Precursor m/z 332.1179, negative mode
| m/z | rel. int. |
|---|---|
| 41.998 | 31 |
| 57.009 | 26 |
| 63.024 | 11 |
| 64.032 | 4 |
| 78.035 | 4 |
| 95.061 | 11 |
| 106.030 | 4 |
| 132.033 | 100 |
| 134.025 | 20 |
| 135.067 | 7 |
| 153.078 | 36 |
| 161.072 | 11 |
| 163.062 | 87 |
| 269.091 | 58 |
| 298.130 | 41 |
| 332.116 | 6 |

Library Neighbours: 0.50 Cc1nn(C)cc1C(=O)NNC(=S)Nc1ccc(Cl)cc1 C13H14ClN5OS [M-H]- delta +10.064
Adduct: [M-H]-
Neutral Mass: 333.1259
Candidate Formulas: C15H19N5O2S (-2.3 ppm), C16H20N3O3P (+2.8 ppm), C13H13F2N9 (-3.1 ppm), C15H16FN5O3 (+4.4 ppm), C11H22ClF2N3O4 (-4.5 ppm); 27 CHNOPSFCl formulas within 5 ppm
Formula: C15H19N5O2S
Precursor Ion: C15H18N5O2S-
Diagnostic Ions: 41.998 = cyanate
Groups: amide; aniline nitrogen; benzene ring; pyrazole
Smiles: c1(NC(=S)NNC(=O)c2cc(C)n(C)n2)ccc(OCC)cc1
Name: 2-[(1,5-dimethyl-1H-pyrazol-3-yl)carbonyl]-N-(4-ethoxyphenyl)hydrazinecarbothioamide
Instrument: Orbitrap ID-X, MSn scans merged into one pseudo-MS2
Collision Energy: merged NCE 20/30/40/60
